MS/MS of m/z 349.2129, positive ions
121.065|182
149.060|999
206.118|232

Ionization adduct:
[M+H]+
Neutral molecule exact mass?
348.2049
Which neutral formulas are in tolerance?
C12H28N8O2S (+0.1 ppm), C19H28N2O4 (+2.1 ppm), C19H28F4O (-5.8 ppm), C19H29ClN4 (-7.0 ppm); 31 CHNOPSFCl formulas within 10 ppm
Formula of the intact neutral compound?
C19H28N2O4
Give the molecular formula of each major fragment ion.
206.118 C12H16NO2+; 149.060 C9H9O2+; 121.065 C8H9O+
Structure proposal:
COC(=O)c1ccc(CNC(C)(C)C(=O)NC2CCC(O)CC2)cc1
Instrument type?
Bruker timsTOF Pro 2
CE:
40 eV
Collision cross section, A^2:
199.6
